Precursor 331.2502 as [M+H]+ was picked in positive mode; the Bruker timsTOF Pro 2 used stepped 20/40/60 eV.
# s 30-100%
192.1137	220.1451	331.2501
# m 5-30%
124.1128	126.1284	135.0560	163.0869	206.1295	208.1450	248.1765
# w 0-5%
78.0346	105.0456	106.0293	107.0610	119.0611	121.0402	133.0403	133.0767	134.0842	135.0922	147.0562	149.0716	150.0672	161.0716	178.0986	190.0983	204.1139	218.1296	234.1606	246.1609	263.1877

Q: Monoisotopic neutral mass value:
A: 330.2420
Q: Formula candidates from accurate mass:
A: C18H35ClN2O (-2.6 ppm), C19H30N4O (+2.9 ppm), C9H28F2N10O (+4.1 ppm), C14H30F4N4 (+6.9 ppm), C16H34N4OS (-7.3 ppm); 10 CHNOPSFCl formulas within 10 ppm
Q: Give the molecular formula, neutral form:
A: C19H30N4O
Q: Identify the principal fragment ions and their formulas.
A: 248.1765 C14H22N3O+, 220.1451 C12H18N3O+, 192.1137 C10H14N3O+, 126.1284 C8H16N+, 124.1128 C8H14N+
Q: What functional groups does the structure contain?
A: amide; tertiary amine; pyridine
Q: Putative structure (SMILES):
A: CCCNC(=O)c1ccc(N2CCCN(C3CCCC3)CC2)nc1
Q: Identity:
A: 6-(4-cyclopentyl-1,4-diazepan-1-yl)-N-propylpyridine-3-carboxamide
